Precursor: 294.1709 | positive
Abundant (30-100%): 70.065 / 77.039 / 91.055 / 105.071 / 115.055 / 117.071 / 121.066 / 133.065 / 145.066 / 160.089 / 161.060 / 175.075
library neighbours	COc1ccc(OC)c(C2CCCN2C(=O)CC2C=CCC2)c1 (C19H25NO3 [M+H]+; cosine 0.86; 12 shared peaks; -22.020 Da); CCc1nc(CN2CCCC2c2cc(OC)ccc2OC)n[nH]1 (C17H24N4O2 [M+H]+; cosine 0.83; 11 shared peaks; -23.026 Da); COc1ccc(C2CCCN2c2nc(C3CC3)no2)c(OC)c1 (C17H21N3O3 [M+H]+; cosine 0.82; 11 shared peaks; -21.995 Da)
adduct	[M+H]+
candidate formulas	C9H20F5N5 (-0.9 ppm), C16H23NO4 (+3.1 ppm), C14H25F2NOS (+3.9 ppm); 15 CHNOPSFCl formulas within 10 ppm
formula	C16H23NO4
fragments	161.060 C10H9O2+; 145.066 C10H9O+; 121.066 C8H9O+; 115.055 C9H7+; 91.055 C7H7+
smiles	COc1cc(OC)cc(C2CCN(C(=O)C(C)(C)O)C2)c1
instrument	Bruker timsTOF Pro 2
collision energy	60 eV
ccs	172.7
